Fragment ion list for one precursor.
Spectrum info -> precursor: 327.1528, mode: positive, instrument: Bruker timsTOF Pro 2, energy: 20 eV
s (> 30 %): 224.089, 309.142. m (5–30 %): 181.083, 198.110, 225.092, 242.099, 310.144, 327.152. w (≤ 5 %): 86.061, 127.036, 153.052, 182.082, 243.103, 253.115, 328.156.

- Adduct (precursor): [M+H]+
- Chemical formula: C16H20F2N2O3
- Annotation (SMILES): CC(CNC(=O)N1CCC(c2cccc(F)c2F)CC1)C(=O)O
